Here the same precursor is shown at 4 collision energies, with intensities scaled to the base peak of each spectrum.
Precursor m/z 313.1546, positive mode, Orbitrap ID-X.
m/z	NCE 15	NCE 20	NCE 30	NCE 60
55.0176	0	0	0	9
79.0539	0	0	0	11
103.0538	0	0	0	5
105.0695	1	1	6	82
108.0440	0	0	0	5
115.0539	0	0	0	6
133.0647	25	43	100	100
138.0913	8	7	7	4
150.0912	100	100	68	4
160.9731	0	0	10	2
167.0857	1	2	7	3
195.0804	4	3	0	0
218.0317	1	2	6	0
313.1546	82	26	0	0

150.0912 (C9H12NO+) dominates at low energy and 133.0647 (C9H9O+) at high energy.
adduct: [M+H-H2O]+
formula: C18H22N2O4
smiles: c1cc2c(o1)CCCC2(O)CNC(=O)Nc1ccc(OCC)cc1
